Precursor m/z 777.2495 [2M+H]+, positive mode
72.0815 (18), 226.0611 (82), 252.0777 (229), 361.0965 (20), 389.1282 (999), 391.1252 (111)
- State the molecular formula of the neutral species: C18H20N4O4S
- Inferred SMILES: c1cc2[nH]c(=O)[nH]c2cc1NC(=O)c1cccc(S(=O)(=O)N(CC)CC)c1
- Instrument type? Bruker timsTOF Pro 2
- Energy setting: 20/40/60 eV combined
- CCS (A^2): 261.8
